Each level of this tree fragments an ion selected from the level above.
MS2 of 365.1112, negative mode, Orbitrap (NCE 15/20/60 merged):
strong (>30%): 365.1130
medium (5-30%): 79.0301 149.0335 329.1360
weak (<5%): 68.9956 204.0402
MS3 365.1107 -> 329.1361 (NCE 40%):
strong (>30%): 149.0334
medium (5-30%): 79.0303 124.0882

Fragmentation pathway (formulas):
C13H17ClF3N6O- -(ClH)-> C13H16F3N6O-
- Which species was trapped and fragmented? [M+Cl]-
- Neutral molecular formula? C13H17F3N6O
- Propose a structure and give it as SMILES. CCc1nn(C)cc1NC(=O)NCc1cc(C(F)(F)F)nn1C
